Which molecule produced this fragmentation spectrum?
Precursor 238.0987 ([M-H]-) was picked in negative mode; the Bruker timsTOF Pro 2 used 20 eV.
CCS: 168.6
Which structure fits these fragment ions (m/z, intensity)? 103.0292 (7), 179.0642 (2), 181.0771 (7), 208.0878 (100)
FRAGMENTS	208.0878 C13H10N3-; 181.0771 C12H9N2-; 103.0292 C6H3N2-
NEUTRAL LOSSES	CH2O (formaldehyde) to 208.0878
FORMULA	C14H13N3O
RDBE	10
GROUPS	alcohol, nitrile, benzene ring, pyridine
NAME	6-[(2-hydroxy-1-phenylethyl)amino]pyridine-3-carbonitrile
SMILES	N#Cc1ccc(NC(CO)c2ccccc2)nc1
